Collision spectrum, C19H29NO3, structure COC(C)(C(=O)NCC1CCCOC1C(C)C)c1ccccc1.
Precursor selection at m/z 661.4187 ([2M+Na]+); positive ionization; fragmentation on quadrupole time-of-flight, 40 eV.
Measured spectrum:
mz: 342.204 288.198 161.027 263.071
abundance: 100.0 15.7 3.4 3.4
ann: [C19H29NNaO3+] [C18H26NO2+] - -
CCS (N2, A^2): 242.2
